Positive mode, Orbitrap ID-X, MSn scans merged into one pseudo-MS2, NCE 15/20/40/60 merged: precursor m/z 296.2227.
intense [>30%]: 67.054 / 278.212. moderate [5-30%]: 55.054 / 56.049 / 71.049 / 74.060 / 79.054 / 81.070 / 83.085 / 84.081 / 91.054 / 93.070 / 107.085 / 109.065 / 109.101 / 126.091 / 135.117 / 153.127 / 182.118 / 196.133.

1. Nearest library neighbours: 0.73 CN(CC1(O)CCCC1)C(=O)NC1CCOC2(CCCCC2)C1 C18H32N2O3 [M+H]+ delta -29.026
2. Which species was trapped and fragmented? [M+H]+
3. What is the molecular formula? C17H29NO3
4. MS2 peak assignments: 278.212 C17H28NO2+; 67.054 C5H7+; 55.054 C4H7+
5. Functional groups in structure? amide; alcohol
6. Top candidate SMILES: CC(O)(CC(=O)NC1CCOC2(CCCCC2)C1)C1CC1
